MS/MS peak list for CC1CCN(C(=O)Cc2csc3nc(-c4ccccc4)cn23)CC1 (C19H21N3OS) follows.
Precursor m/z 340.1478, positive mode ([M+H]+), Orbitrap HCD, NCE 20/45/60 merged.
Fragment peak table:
High (>30%): [241.0429 [C13H9N2OS+]; 340.1477 [C19H22N3OS+]]
Mid (5-30%): [117.0569; 136.1119; 175.0324; 213.0481 [C12H9N2S+]; 214.0560 [C12H10N2S+]]
Low (<5%): [169.0759]
